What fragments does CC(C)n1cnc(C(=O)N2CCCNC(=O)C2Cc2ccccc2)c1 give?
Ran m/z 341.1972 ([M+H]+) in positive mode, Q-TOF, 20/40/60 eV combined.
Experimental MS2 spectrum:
{341.1985, 1.00} {137.0719, 0.70} {313.2031, 0.52} {194.1296, 0.50} {95.0247, 0.31} {180.1140, 0.12} {160.1131, 0.12} {166.0983, 0.10}
